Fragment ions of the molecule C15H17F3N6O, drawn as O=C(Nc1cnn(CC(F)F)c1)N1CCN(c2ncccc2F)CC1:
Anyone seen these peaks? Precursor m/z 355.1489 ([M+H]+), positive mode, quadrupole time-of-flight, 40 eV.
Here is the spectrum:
low abundance, up to 5%: m/z 113.0516	174.0481 [C6H6F2N3O+]
less abundant, 5 to 30%: m/z 165.0831	166.0784	182.1092 [C9H13FN3+]	208.0886 [C10H11FN3O+]
abundant, over 30%: m/z 139.0674
Ion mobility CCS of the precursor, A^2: 170.1
